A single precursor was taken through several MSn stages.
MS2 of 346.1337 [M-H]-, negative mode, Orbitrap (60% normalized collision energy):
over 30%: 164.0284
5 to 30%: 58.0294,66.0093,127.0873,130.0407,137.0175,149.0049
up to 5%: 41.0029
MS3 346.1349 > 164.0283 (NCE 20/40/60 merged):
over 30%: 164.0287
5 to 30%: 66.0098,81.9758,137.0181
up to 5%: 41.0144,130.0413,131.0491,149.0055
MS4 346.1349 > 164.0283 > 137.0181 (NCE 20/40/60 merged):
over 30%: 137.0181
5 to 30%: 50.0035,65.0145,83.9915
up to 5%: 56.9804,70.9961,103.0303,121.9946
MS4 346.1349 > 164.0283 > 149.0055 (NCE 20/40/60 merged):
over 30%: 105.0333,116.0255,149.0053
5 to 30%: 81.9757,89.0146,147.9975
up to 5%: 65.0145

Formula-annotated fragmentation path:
C16H20N5O2S- -(C9H14N2O2)-> C7H6N3S- -(CHN)-> C6H5N2S-
C16H20N5O2S- -(C9H14N2O2)-> C7H6N3S- -(CH3)-> C6H3N3S-
Formula: C16H21N5O2S
Smiles: CC(=O)N1CCN(C(=O)CCNc2ncnc3scc(C)c23)CC1
Name: 1-(4-acetylpiperazin-1-yl)-3-({5-methylthieno[2,3-d]pyrimidin-4-yl}amino)propan-1-one
